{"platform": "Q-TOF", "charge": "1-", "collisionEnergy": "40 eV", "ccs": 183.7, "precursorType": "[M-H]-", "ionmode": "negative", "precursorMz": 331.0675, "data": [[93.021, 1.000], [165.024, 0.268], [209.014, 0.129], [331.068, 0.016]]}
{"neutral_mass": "332.0743", "formula": "C15H13FN4O2S", "smiles": "Cc1nc(-c2nnc[nH]2)sc1C(=O)OC(C)c1cccc(F)c1"}
